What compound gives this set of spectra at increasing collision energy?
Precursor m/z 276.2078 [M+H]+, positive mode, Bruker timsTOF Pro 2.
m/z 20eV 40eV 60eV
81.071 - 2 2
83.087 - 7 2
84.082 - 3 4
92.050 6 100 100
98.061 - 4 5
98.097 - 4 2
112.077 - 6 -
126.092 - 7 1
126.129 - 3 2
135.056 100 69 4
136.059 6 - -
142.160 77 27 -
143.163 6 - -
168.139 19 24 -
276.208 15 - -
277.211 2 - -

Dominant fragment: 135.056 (C7H7N2O+) at low energy, 92.050 (C6H6N+) at high energy.
fragments: 168.139 C10H18NO+; 142.160 C9H20N+; 135.056 C7H7N2O+; 92.050 C6H6N+
formula: C16H25N3O
smiles: CC(C)(C)CC1CCCN1C(=O)NCc1ccccn1
